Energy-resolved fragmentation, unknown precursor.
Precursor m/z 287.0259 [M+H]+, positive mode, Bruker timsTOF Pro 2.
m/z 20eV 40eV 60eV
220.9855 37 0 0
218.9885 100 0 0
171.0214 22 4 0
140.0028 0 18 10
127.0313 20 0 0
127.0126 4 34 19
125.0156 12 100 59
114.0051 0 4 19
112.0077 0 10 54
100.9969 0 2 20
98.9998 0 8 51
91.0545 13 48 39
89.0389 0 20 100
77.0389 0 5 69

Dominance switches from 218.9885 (C8H8ClO3S+) to 89.0389 (C7H5+) across the collision energy range.
Question: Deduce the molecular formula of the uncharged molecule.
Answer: C11H11ClN2O3S
Question: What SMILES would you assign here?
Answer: COc1cc(C)c(Cl)cc1S(=O)(=O)n1ccnc1
